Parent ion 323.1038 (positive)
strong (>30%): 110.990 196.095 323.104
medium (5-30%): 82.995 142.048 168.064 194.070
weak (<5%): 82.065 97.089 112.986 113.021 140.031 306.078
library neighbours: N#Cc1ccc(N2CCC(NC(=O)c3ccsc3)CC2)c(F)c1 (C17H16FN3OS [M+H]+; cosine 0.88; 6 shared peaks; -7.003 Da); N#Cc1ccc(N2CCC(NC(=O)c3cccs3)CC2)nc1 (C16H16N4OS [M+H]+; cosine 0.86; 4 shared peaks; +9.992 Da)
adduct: [M+H]+
candidate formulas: C13H17F3N2O2S (+0.7 ppm), C13H20FO6P (-5.1 ppm), C12H15N6O3P (+6.8 ppm), C7H20ClFN6O3S (-7.7 ppm); 71 CHNOPSFCl formulas within 10 ppm
formula: C13H17F3N2O2S
fragments: 196.095 C8H13F3NO+; 168.064 C6H9F3NO+; 142.048 C4H7F3NO+; 110.990 C5H3OS+; 82.995 C4H3S+
rdbe: 5
name: N-[1-(3,3,3-trifluoro-2-hydroxypropyl)piperidin-4-yl]thiophene-3-carboxamide
smiles: O=C(NC1CCN(CC(O)C(F)(F)F)CC1)c1ccsc1
instrument: Bruker timsTOF Pro 2
collision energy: stepped 20/40/60 eV
ccs: 168.0
